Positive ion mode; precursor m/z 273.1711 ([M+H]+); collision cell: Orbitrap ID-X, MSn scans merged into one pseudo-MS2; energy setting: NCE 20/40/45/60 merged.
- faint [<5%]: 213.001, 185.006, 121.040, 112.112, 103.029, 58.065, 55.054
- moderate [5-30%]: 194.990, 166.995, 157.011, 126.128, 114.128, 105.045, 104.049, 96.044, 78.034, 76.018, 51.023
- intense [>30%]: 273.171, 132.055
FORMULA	C15H20N4O
SMILES	O=C(Cn1ncc2cccnc21)N1CCCCCCC1
NAME	1-(azocan-1-yl)-2-{1H-pyrazolo[3,4-b]pyridin-1-yl}ethan-1-one
